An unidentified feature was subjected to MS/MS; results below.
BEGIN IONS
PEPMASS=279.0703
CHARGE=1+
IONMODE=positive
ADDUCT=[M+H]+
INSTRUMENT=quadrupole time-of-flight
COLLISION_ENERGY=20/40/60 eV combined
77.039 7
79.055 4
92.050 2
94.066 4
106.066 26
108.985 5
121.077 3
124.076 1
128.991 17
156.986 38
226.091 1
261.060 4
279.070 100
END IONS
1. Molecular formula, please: C14H12ClFN2O
2. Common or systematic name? 4-chloro-2-fluoro-N-[(6-methylpyridin-3-yl)methyl]benzamide
3. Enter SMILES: Cc1ccc(CNC(=O)c2ccc(Cl)cc2F)cn1
